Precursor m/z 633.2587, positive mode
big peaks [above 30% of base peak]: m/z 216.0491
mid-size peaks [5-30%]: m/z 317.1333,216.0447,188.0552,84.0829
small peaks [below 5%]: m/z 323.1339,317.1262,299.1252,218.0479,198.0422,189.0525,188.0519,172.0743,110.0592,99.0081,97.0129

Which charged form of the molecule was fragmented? [2M+H]+. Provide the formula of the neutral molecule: C17H20N2O2S. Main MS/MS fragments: 216.0491 C12H10NOS+. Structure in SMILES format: O=C(c1cccc(NCc2ccsc2)c1)N1CCCC(O)C1. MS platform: Bruker timsTOF Pro 2. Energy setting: 60 eV. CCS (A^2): 242.4.
